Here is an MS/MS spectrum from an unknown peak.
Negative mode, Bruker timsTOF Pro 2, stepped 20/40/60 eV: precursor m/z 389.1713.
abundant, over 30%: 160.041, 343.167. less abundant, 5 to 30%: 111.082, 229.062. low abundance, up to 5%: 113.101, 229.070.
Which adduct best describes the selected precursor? [M+HCOO]-
Based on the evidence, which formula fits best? C19H24N2O4
Which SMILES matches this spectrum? CC1CCCCC1OCCNC(=O)c1ccc2c(c1)C(=O)N(C)C2=O
